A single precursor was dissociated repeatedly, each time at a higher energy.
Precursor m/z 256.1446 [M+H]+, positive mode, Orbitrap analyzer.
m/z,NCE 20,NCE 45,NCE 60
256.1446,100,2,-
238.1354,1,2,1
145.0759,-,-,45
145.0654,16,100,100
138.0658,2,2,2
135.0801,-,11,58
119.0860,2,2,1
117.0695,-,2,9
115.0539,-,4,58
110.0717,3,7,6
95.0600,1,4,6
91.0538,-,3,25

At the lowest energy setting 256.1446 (C15H18N3O+) is the base peak; at the highest, 145.0654 (C10H9O+) is.
Q: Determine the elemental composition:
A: C15H17N3O
Q: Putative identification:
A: N-(3,5-dimethyl-1H-pyrazol-4-yl)-2,3-dihydro-1H-indene-5-carboxamide
Q: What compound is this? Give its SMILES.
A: c1(C)n[nH]c(C)c1NC(=O)c1ccc2c(c1)CCC2
